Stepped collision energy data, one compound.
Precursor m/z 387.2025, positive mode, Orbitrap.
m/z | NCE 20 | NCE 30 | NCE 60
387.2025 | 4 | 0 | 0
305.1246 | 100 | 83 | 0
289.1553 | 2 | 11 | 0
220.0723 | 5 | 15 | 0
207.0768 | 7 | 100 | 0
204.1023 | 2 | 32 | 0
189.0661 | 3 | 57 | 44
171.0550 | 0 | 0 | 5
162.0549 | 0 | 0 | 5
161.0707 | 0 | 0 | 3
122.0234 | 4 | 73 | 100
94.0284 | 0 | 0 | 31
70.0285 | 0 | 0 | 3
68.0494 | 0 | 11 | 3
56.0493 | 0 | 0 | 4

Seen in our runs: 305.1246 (C14H17N4O4+) tops the low-energy scan, 122.0234 (C6H4NO2+) tops the high-energy scan.
1. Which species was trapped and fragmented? [M+H]+
2. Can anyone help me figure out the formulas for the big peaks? 305.1246 C14H17N4O4+, 289.1553 C16H21N2O3+, 207.0768 C10H11N2O3+, 204.1023 C12H14NO2+, 189.0661 C10H9N2O2+, 122.0234 C6H4NO2+, 94.0284 C5H4NO+, 68.0494 C4H6N+
3. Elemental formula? C20H26N4O4
4. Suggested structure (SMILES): CCc1nnc(C2CC(O)CN2C(=O)c2ccnc(OC3CCCCC3)c2)o1
5. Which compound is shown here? (3R,5R)-1-[2-(cyclohexyloxy)pyridine-4-carbonyl]-5-(5-ethyl-1,3,4-oxadiazol-2-yl)pyrrolidin-3-ol
